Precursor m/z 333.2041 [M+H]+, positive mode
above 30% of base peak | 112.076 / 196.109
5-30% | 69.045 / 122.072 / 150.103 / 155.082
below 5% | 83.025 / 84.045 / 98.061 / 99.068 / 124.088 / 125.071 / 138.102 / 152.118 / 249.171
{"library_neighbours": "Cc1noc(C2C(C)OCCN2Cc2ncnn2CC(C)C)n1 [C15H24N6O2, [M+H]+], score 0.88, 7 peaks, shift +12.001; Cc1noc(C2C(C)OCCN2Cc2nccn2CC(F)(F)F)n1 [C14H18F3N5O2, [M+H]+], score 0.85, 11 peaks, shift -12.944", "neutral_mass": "332.1961", "formula": "C16H24N6O2", "fragments": "196.109 C9H14N3O2+, 155.082 C7H11N2O2+, 152.118 C8H14N3+, 150.103 C8H12N3+, 122.072 C6H8N3+, 112.076 C6H10NO+, 69.045 C3H5N2+", "rdbe": "8", "smiles": "Cc1noc(C2C(C)OCCN2Cc2nnc(C3CCC3)n2C)n1", "instrument": "Bruker timsTOF Pro 2", "collision_energy": "40 eV", "ccs": "176.8"}
